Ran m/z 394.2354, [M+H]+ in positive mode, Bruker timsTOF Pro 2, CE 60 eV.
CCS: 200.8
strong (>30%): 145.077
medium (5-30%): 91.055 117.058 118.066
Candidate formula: C21H27N7O
Groups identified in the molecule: amide, secondary amine, benzene ring, pyrrolidine, pyrazole, pyrimidine
What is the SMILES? C(NC1CCN(c2nc(C(=O)NC)nc(C)c2C)C1)c1nn(C)c2ccccc12
Compound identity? N,4,5-trimethyl-6-[(3R)-3-{[(1-methyl-1H-indazol-3-yl)methyl]amino}pyrrolidin-1-yl]pyrimidine-2-carboxamide
